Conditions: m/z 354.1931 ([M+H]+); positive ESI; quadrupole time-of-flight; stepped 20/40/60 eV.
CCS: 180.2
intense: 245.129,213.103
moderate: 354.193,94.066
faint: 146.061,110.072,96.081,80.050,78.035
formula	C19H23N5O2
smiles	COC1CC(c2nnc3n2CCC3)N(CCOc2ccccc2C#N)C1
